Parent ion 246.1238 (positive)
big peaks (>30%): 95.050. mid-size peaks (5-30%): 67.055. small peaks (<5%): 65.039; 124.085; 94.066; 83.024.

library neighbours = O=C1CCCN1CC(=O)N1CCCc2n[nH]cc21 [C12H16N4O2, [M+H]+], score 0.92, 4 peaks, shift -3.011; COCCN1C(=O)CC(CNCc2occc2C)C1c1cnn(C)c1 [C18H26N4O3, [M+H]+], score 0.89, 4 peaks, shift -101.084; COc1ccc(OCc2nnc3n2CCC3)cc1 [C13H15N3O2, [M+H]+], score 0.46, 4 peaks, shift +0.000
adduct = [M+H-CH3OH]+
formula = C14H19N3O3
fragments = 95.050 C6H7O+; 94.066 C6H8N+; 67.055 C5H7+; 65.039 C5H5+
smiles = CCCc1nc(-c2noc(C3(OC)CCCC3)n2)co1
instrument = Bruker timsTOF Pro 2
collision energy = 40 eV
ccs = 160.4
